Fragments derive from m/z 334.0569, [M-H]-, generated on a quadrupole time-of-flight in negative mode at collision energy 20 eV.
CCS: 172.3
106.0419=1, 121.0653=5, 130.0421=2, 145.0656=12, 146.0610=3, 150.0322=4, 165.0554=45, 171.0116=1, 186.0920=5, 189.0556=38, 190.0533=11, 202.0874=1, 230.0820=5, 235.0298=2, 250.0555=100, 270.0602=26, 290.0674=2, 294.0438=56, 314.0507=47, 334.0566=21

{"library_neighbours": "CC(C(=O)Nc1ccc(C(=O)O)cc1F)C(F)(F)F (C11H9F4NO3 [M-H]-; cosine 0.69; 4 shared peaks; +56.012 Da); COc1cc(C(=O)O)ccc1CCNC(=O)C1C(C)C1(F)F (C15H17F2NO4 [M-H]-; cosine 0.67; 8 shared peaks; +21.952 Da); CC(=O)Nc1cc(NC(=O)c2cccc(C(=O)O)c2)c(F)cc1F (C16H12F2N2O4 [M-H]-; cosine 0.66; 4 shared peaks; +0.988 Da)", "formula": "C13H15F2NO5S", "neutral_losses": "FH (hydrogen fluoride) to 314.0507", "rdbe": "6", "smiles": "COc1cc(S(=O)(=O)NC2(C)CC(F)(F)C2)ccc1C(=O)O", "name": "4-[(3,3-difluoro-1-methylcyclobutyl)sulfamoyl]-2-methoxybenzoic acid"}
